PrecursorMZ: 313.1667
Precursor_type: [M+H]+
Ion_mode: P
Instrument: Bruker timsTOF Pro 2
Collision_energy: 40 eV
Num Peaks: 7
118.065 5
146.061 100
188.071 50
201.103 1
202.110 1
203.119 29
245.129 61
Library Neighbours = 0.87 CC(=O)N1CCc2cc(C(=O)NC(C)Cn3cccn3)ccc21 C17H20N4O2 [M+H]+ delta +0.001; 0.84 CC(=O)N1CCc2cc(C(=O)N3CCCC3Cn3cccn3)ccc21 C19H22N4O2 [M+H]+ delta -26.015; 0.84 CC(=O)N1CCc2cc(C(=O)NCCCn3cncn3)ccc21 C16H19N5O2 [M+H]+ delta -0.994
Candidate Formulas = C9H22ClFN8O (+1.6 ppm), C17H20N4O2 (+2.6 ppm), C13H28O6S (-4.0 ppm), C16H24O6 (+6.8 ppm); 31 CHNOPSFCl formulas within 10 ppm
Formula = C17H20N4O2
Groups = amide, benzene ring, imidazole
Smiles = C(C)(=O)N1CCc2cc(C(=O)NC(C)Cn3ccnc3)ccc21
